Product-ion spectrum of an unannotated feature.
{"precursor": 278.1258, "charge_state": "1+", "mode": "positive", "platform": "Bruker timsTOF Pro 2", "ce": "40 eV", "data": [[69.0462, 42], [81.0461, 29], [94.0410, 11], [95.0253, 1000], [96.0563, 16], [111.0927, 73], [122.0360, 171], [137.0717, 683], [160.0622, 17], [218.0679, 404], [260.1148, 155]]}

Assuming [M+H]+, subtracting the adduct gives 278.1258 - 1.0073 = 277.1185 Da for the neutral.
Filtering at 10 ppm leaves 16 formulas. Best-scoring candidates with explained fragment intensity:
C9H16FN5O4 -0.4 ppm, 99%
C10H20N3O4P -2.2 ppm, 100%
C12H15N5O3 +3.7 ppm, 100%
Tied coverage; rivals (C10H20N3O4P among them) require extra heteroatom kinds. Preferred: C12H15N5O3, +3.7 ppm, RDBE 8.
Fragments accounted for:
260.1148 C12H14N5O2+, loss of water (H2O)
218.0679 C9H8N5O2+, loss of C3H8O
137.0717 C7H9N2O+, loss of C5H7N3O2
122.0360 C5H4N3O+, loss of C7H12N2O2
111.0927 C6H11N2+, loss of C6H5N3O3
95.0253 C4H3N2O+, loss of C8H13N3O2
69.0462 C3H5N2+, loss of C9H11N3O3
Here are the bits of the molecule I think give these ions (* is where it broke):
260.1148 *C(=O)Cn1ccc(NC(=O)c2cnn(CCC)c2)n1
218.0679 *C(=O)Cn1ccc(NC(=O)c2cnn(*)c2)n1
137.0717 *C(=O)c1cnn(CCC)c1
111.0927 *c1cnn(CCC)c1
Solution: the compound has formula C12H15N5O3 and SMILES CCCn1cc(C(=O)Nc2ccn(CC(=O)O)n2)cn1.
